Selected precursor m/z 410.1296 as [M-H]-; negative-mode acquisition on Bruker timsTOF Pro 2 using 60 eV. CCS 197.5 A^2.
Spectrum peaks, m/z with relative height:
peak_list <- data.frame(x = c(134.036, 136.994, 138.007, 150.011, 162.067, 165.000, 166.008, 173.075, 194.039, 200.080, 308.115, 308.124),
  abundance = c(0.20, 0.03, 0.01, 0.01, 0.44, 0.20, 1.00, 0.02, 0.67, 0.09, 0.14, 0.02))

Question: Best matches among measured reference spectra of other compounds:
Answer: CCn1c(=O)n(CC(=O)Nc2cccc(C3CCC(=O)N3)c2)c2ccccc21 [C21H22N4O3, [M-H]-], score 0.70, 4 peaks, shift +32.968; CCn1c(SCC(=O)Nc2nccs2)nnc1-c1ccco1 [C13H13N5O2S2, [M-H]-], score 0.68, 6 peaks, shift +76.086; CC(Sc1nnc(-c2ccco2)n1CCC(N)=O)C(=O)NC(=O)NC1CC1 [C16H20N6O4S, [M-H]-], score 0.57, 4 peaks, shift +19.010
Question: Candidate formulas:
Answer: C20H21N5O3S (+0.9 ppm), C18H26N3O4PS (-3.1 ppm), C18H26ClF3NO2P (+6.6 ppm); 161 CHNOPSFCl formulas within 10 ppm
Question: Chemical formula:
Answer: C20H21N5O3S
Question: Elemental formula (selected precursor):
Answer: C20H20N5O3S-
Question: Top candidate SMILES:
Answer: CCn1c(SCC(=O)Nc2cccc(N3CCCC3=O)c2)nnc1-c1ccco1
